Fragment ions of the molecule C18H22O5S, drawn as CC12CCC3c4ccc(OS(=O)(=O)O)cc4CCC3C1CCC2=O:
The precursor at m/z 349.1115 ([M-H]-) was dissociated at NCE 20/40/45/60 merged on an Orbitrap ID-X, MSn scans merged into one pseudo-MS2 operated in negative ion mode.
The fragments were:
Strong (above 30% of base peak) | 145.065 [C10H9O-] / 269.153 [C18H21O2-] / 349.110 [C18H21O5S-]
Medium (5-30%) | 79.957 [O3S-] / 80.965 [HO3S-] / 159.081 [C11H11O-]
Weak (below 5%) | 143.050 [C10H7O-] / 171.081 [C12H11O-] / 183.081 / 253.122 [C17H17O2-]
